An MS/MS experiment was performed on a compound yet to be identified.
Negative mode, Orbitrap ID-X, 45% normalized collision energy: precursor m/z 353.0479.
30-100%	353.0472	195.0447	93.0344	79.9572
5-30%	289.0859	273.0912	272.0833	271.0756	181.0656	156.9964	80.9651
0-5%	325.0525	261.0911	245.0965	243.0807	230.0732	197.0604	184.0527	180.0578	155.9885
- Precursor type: [M-H]-
- What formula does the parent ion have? C19H13O5S-
- State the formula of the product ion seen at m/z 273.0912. C19H13O2-
- What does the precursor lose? O3S (sulfur trioxide) to 273.0912
- Predicted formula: C19H14O5S
- Which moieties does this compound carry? ketone, phenol, sulfonic acid, benzene ring
- Proposed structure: O=C1C=CC(=C(c2ccc(O)cc2)c2ccccc2S(=O)(=O)O)C=C1
